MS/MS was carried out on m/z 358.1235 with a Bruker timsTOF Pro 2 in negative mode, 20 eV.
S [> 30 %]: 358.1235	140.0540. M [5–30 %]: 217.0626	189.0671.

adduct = [M-H]-
formula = C18H21N3O3S
smiles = O=C1OCCN1c1ccc(CNC(=O)c2cnc(C(C)(C)C)s2)cc1
